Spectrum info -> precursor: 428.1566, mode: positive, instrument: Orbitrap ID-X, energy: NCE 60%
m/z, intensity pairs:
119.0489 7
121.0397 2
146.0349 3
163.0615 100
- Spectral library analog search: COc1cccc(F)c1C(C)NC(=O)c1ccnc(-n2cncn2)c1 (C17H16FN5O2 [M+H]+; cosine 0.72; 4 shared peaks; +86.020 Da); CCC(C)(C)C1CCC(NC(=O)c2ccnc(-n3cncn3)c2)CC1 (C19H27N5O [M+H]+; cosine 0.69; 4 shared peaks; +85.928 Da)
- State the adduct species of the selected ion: [M+H]+
- Formula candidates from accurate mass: C20H21N5O6 (+0.3 ppm), C20H27ClFN3O2S (-0.8 ppm), C13H26F5N5OS2 (-1.3 ppm), C13H24ClF2N9OS (+2.8 ppm), C15H30ClF4N3S2 (-2.9 ppm); 88 CHNOPSFCl formulas within 5 ppm
- What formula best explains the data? C20H21N5O6
- Can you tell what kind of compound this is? Organic acids and derivatives > Carboxylic acids and derivatives > Amino acids, peptides, and analogues
- Connectivity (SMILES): Nc1nc(=O)c2c(CCc3ccc(C(=O)NC(CCC(=O)O)C(=O)O)cc3)c[nH]c2[nH]1
- Name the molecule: (2S)-2-[[4-[2-(4-hydroxy-2-imino-1,7-dihydropyrrolo[2,3-d]pyrimidin-5-yl)ethyl]benzoyl]amino]pentanedioic acid
